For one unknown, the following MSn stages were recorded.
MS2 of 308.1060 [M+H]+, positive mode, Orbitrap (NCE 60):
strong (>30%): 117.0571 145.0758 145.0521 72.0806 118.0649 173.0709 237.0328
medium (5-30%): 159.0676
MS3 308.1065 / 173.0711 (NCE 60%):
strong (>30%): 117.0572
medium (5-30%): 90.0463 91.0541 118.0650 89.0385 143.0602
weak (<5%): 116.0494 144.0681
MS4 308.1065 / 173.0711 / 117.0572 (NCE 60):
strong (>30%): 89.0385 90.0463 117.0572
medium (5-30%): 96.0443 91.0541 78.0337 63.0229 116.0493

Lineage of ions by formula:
C14H18N3O3S+, minus C4H9NO2S gives C10H9N2O+, minus C2H2NO gives C8H7N+
Formula: C14H17N3O3S
Smiles: O=S(=O)(NCc1ccc(-c2ccco2)nc1)N1CCCC1
Name: N-((6-(furan-2-yl)pyridin-3-yl)methyl)pyrrolidine-1-sulfonamide
